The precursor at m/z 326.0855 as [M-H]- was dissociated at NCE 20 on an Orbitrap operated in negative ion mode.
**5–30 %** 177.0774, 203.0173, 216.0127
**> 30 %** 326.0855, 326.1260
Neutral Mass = 327.0941
Formula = C15H18FNO4S
